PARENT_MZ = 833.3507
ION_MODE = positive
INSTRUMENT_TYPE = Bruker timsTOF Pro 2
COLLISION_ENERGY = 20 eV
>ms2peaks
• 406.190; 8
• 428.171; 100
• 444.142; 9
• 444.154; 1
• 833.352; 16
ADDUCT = [2M+Na]+
FORMULA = C22H23N5O3
